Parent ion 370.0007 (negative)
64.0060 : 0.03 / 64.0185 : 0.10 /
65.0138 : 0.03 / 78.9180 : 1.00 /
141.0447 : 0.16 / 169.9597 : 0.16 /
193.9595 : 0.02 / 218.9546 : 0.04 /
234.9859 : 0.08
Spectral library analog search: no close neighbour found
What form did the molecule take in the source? [M-H]-
Anyone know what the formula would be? C17H14BrN3S
Class-specific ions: 78.9180 = bromide
Note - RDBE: 12
Structure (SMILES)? c1cccc(NC(=S)c2cnn(-c3ccc(Br)cc3)c2C)c1
Which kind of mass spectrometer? Orbitrap ID-X
CE: NCE 60%
